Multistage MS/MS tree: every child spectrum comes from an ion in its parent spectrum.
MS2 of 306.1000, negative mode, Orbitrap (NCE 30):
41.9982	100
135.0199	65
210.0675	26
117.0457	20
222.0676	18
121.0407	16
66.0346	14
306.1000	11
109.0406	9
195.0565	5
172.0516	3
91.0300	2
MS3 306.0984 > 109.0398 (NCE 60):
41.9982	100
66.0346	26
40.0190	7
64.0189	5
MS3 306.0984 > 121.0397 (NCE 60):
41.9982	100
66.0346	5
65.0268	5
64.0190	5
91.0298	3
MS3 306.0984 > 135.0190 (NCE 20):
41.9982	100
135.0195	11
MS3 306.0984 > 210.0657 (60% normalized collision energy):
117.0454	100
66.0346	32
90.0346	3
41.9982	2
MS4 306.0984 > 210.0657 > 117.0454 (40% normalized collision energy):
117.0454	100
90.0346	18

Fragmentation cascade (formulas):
C16H12N5O2- -(C11H7N3O)-> C5H5N2O-
C16H12N5O2- -(C4H4N2O)-> C12H8N3O- -(C5H3NO)-> C7H5N2-
- State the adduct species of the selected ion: [M-H]-
- MolecularFormula: C16H13N5O2
- Identified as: N-(3-cyanophenyl)-1-[(5-methyl-1,2,4-oxadiazol-3-yl)methyl]-1H-pyrrole-2-carboxamide
- Inferred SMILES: Cc1nc(Cn2cccc2C(=O)Nc2cccc(C#N)c2)no1
